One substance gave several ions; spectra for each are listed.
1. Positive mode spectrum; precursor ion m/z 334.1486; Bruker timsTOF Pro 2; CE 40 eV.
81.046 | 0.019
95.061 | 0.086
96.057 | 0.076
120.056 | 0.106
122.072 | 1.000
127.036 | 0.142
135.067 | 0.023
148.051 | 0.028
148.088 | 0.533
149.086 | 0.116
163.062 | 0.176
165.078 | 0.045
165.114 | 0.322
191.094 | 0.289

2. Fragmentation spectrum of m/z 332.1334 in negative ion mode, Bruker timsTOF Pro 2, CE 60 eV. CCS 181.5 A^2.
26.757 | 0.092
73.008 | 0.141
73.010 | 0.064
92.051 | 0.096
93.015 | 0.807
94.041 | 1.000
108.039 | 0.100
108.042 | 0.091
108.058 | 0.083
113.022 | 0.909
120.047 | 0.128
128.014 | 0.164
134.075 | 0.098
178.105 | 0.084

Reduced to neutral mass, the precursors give 333.1413 from 334.1486 as [M+H]+; 333.1407 from 332.1334 as [M-H]-.
Assigned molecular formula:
C16H17F2N5O
MS2 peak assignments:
from the [M+H]+ precursor, 191.094 C9H11N4O+; 165.078 C7H9N4O+; 163.062 C7H7N4O+; 127.036 C7H5F2+; 95.061 C5H7N2+
Give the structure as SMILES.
O=C(NCc1cc(F)ccc1F)N1CCN(c2cccnn2)CC1
